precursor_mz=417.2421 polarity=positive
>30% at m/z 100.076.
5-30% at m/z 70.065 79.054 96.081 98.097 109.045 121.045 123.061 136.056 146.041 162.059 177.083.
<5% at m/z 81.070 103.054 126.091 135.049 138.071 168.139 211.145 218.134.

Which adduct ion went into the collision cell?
[M+H]+
Which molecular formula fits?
C21H29FN6O2
Precursor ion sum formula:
C21H30FN6O2+
Are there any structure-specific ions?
109.045 = fluorobenzyl; 100.076 = methylene-morpholinium
Rings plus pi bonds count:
10
Q: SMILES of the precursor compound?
Cc1nnnn1C(Cc1ccc(F)cc1)C(=O)N1CCC(CN2CCOCC2)CC1
MS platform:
Bruker timsTOF Pro 2
Energy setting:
60 eV
Collision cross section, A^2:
194.9
